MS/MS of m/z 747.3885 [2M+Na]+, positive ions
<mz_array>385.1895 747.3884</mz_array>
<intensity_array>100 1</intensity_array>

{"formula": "C23H26N2O2", "precursor_ion": "C46H52N4NaO4+", "instrument": "Bruker timsTOF Pro 2", "collision_energy": "20 eV", "ccs": "278.1"}
